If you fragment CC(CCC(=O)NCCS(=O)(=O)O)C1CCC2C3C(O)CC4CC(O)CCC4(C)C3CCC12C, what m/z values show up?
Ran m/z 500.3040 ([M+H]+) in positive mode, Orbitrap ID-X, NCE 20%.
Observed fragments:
m=72.0803 i=999 C4H10N+
m=110.0959 i=306 C7H12N+
m=126.0215 i=441 C2H8NO3S+
m=201.1638 i=210 C15H21+
m=208.0634 i=312 C7H14NO4S+
m=339.2659 i=211
m=464.2834 i=922 C26H42NO4S+
